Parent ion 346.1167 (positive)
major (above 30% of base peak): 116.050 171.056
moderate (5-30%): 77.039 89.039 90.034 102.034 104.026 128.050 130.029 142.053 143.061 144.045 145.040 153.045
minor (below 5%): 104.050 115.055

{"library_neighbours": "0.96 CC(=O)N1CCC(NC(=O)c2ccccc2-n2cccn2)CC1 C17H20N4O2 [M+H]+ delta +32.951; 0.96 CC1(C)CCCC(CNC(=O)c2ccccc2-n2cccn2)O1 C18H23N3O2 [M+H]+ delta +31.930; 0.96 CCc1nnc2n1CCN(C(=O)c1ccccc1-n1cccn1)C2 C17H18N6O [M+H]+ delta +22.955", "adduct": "[M+H]+", "neutral_mass": "345.1089", "candidate_formulas": "C18H14F3N3O (+1.5 ppm), C17H19ClF3NO (-3.8 ppm), C12H16F5N3O3 (-5.1 ppm), C11H17FN7O3P (-5.9 ppm), C17H22Cl2FNO (+9.2 ppm); 76 CHNOPSFCl formulas within 10 ppm", "formula": "C18H14F3N3O", "fragments": "171.056 C10H7N2O+; 130.029 C8H4NO+; 116.050 C8H6N+; 102.034 C7H4N+; 89.039 C7H5+", "rdbe": "12", "smiles": "O=C(NCc1cccc(C(F)(F)F)c1)c1ccccc1-n1cccn1", "instrument": "Bruker timsTOF Pro 2", "collision_energy": "60 eV", "ccs": "173.8"}
